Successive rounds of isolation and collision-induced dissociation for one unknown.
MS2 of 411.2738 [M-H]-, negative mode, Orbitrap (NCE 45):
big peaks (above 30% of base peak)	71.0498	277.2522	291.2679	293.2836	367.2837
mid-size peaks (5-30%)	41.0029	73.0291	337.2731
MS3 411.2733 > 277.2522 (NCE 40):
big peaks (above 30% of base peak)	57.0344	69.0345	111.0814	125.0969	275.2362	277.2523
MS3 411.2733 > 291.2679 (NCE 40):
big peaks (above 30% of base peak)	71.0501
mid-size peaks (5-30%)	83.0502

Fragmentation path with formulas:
C23H39O6- -(C4H6O5)-> C19H33O-
C23H39O6- -(C3H4O5)-> C20H35O-
1. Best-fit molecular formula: C23H40O6
2. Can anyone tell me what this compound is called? (2Z)-2-[(E)-11-hydroxy-6-(hydroxymethyl)-2,4,8,10-tetramethyldodec-2-enylidene]-4-methylpentanedioic acid
3. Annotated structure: CC(=CC(C)CC(CO)CC(C)CC(C)C(C)O)C=C(CC(C)C(=O)O)C(=O)O
